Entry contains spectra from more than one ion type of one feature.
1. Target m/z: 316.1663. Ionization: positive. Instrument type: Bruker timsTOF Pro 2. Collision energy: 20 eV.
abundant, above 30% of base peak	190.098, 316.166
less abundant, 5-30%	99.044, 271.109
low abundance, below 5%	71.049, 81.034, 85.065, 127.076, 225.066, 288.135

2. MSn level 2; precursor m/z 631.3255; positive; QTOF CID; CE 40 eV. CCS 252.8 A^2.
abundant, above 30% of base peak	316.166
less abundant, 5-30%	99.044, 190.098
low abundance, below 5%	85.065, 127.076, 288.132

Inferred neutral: 315.1590 from 316.1663 as [M+H]+, 315.1591 from 631.3255 as [2M+H]+
Elemental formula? C17H21N3O3
Which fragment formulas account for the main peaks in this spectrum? from the [M+H]+ precursor, 271.109 C15H15N2O3+, 225.066 C13H9N2O2+, 190.098 C10H12N3O+, 81.034 C5H5O+
So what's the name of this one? 3-[5-(3-ethoxycyclobutyl)-1,2,4-oxadiazol-3-yl]-N,N-dimethylbenzamide
Structural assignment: CCOC1CC(c2nc(-c3cccc(C(=O)N(C)C)c3)no2)C1
